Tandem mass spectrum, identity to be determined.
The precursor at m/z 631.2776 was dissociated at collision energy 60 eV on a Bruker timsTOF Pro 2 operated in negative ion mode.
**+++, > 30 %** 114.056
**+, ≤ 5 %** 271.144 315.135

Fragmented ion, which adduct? [2M-H]-
Formula: C17H20N2O4
RDBE: 9
Canonical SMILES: O=C(O)C1CCCN1C(=O)Cc1ccc(N2CCCC2=O)cc1
What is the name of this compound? (2R)-1-{2-[4-(2-oxopyrrolidin-1-yl)phenyl]acetyl}pyrrolidine-2-carboxylic acid
